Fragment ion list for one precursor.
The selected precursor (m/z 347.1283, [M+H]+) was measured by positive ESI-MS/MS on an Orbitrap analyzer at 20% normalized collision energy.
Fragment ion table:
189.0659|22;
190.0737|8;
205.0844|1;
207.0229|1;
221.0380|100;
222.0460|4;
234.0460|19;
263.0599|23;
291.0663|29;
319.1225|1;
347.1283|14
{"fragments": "291.0663 C11H11N6O2S+, 222.0460 C10H10N2O2S+, 221.0380 C10H9N2O2S+, 190.0737 C10H10N2O2+, 189.0659 C10H9N2O2+", "neutral_losses": "C4H8 (butene) to 291.0663", "formula": "C15H18N6O2S", "smiles": "COC(=O)c1cccn2cc(CSc3nnnn3C(C)(C)C)nc12"}
